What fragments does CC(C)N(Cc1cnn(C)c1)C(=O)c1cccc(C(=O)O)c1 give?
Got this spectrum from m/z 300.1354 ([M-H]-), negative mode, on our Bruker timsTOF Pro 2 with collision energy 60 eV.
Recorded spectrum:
77.0387[100] 81.0444[4] 82.0656[3] 91.0549[3] 115.0410[4] 120.0445[7] 121.0490[4] 162.0928[32]
